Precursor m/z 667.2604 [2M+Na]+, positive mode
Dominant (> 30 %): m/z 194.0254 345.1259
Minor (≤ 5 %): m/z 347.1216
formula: C16H22N2O3S
rdbe: 7
smiles: CC(C)c1nc(C(=O)N2C(C(=O)O)CC3CCCCC32)cs1
name: 1-[2-(propan-2-yl)-1,3-thiazole-4-carbonyl]-octahydro-1H-indole-2-carboxylic acid
instrument: Bruker timsTOF Pro 2
collision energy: 60 eV
ccs: 255.7
